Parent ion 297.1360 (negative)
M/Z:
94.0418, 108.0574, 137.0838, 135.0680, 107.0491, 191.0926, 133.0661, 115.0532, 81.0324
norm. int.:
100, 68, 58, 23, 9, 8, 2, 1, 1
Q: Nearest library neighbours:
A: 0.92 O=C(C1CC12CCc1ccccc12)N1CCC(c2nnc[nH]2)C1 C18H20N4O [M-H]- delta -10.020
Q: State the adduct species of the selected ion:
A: [M-H]-
Q: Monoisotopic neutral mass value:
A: 298.1430
Q: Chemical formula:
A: C16H18N4O2
Q: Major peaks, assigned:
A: 137.0838 C6H9N4-; 108.0574 C5H6N3-; 94.0418 C4H4N3-
Q: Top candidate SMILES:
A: C1CC(C(=O)N2CCC(c3nnc[nH]3)C2)Oc2ccccc21
Q: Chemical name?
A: 3-[1-(3,4-dihydro-2H-1-benzopyran-2-carbonyl)pyrrolidin-3-yl]-4H-1,2,4-triazole
Q: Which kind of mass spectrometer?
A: Bruker timsTOF Pro 2
Q: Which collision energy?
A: 60 eV
Q: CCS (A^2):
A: 174.6
